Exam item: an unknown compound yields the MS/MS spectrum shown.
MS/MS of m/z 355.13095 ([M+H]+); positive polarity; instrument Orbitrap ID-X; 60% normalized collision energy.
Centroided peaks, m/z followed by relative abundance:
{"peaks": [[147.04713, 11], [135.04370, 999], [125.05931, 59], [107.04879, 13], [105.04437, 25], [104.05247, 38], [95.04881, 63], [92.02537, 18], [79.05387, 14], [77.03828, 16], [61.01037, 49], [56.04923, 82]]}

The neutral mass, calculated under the [M+H]+ assumption, is 355.13095 - 1.0073 = 354.1237 Da.
Formula: C16H22N2O5S, -3.6 ppm, RDBE 7 (one of 49 candidates at 5 ppm).
Proposed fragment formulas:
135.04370 C8H7O2+, loss of C8H16N2O3S; methylenedioxybenzyl or methoxybenzoyl
104.05247 C4H10NS+, loss of C12H13NO5
95.04881 C6H7O+, loss of C10H16N2O4S
61.01037 C2H5S+, loss of C14H18N2O5
56.04923 C3H6N+, loss of C13H17NO5S
Cleavage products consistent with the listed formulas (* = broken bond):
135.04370 *C(=O)c1ccc(OC)cc1
104.05247 *NC(*)CCSC
95.04881 *Oc1ccc(*)cc1
Identified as COC(=O)C(CCSC)NC(=O)CNC(=O)c1ccc(OC)cc1 (molecular formula C16H22N2O5S).
